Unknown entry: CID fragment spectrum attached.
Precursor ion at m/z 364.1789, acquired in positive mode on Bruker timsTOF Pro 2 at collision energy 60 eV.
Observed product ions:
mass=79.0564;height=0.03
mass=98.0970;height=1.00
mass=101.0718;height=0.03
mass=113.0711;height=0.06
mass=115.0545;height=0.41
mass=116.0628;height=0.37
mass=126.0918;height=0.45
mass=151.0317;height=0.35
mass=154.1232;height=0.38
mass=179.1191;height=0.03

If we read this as [M+H]+, the neutral should be 364.1789 - 1.0073 = 363.1716 Da.
55 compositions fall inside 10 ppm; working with C19H26ClN3O2 (+0.7 ppm; RDBE 8).
Assign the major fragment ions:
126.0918 C7H12NO+, loss of C12H15ClN2O
98.0970 C6H12N+, loss of C13H15ClN2O2
79.0564 C6H7+, loss of C13H20ClN3O2
What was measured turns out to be Cc1nn(Cc2ccccc2Cl)c(C)c1CNCC1(O)CCOCC1, i.e. C19H26ClN3O2.
